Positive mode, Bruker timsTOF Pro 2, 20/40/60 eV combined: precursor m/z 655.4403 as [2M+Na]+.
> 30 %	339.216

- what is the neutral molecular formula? C18H28N4O
- Elemental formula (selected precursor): C36H56N8NaO2+
- Fragment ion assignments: 339.216 C18H28N4NaO+
